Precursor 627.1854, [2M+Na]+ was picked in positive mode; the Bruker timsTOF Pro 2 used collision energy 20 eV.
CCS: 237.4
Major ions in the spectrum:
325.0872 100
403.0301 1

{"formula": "C15H12F2N4O", "fragments": "325.0872 C15H12F2N4NaO+"}
